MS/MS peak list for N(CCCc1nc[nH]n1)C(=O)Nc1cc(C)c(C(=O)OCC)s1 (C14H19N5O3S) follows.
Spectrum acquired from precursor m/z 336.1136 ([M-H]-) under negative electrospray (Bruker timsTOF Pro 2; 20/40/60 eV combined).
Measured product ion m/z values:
m_z 81.0334 | i 3; m_z 82.9958 | i 15; m_z 108.0565 | i 2 | label C5H6N3-; m_z 110.0069 | i 32 | label C5H4NS-; m_z 110.9906 | i 3 | label C5H3OS-; m_z 125.0830 | i 33 | label C5H9N4-; m_z 138.0013 | i 46 | label C6H4NOS-; m_z 151.0622 | i 100 | label C6H7N4O-; m_z 184.0436 | i 44 | label C8H10NO2S-
CCS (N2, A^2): 194.3
